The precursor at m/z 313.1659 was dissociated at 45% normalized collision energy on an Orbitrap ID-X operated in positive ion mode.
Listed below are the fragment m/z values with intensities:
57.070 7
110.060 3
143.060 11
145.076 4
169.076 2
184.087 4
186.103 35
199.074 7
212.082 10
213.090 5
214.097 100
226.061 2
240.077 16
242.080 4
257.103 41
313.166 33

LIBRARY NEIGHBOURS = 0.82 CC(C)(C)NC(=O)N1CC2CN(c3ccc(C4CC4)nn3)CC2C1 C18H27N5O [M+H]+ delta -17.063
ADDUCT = [M+H]+
CANDIDATE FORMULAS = C17H20N4O2 (0.0 ppm), C8H22FN8O2P (-0.4 ppm), C13H25FO7 (+0.6 ppm), C9H22ClFN8O (-0.9 ppm), C9H24N6O4S (+2.1 ppm); 17 CHNOPSFCl formulas within 5 ppm
FORMULA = C17H20N4O2
DIAGNOSTIC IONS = 57.070 = butyl cation
GROUPS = amide; pyridine; pyrimidine
SMILES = c1ccc(C)c2nc3c(cc(C(=O)NC(C)CC)n3C)c(=O)n12
